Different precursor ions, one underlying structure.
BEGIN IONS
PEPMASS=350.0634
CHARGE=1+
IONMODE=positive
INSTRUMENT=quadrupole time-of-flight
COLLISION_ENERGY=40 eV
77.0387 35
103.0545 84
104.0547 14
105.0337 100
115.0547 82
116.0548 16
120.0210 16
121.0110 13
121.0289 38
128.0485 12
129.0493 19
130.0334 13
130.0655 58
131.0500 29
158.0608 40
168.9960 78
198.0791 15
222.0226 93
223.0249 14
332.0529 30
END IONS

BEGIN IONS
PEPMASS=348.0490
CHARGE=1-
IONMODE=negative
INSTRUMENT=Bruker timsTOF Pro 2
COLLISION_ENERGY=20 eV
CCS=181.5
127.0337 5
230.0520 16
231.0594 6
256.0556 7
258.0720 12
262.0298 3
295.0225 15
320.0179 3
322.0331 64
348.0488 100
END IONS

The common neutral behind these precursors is 349.0561 from 350.0634 as [M+H]+; 349.0563 from 348.0490 as [M-H]-.
From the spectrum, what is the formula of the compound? C15H15N3O3S2
Peak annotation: from the [M-H]- precursor, 322.0331 C13H12N3O3S2-, 295.0225 C12H11N2O3S2-, 231.0594 C12H11N2OS-, 230.0520 C12H10N2OS-, 127.0337 C5H7N2S-
What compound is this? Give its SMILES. C#CCNS(=O)(=O)c1cccc(C(=O)Nc2nc(C)c(C)s2)c1
